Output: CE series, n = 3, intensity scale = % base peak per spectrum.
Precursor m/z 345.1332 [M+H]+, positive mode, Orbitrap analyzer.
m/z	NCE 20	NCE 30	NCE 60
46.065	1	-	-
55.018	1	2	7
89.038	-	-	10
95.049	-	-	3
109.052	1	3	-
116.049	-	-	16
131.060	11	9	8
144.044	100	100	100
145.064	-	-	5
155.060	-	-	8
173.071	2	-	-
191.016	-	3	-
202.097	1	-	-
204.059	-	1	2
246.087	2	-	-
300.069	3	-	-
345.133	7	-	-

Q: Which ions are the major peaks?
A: 144.044 C9H6NO+; 131.060 C8H7N2+; 116.049 C8H6N+
Q: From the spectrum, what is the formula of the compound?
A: C20H16N4O2
Q: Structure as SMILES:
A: O=C(c1cc2ccccc2[nH]1)N1CC(c2nc(-c3ccccc3)no2)C1
